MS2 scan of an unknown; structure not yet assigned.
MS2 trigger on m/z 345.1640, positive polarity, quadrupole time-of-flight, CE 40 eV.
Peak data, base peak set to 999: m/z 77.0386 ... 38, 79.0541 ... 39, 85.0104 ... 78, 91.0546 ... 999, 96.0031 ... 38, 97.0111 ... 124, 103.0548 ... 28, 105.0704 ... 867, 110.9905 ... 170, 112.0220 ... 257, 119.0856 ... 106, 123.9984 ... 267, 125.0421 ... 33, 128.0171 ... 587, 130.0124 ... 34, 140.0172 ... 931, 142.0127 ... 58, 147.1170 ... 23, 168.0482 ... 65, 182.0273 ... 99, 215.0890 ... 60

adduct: [M+H]+
formula: C19H24N2O2S
smiles: CC(=O)NCc1ccc(C(=O)NC(C)C(C)(C)c2ccccc2)s1
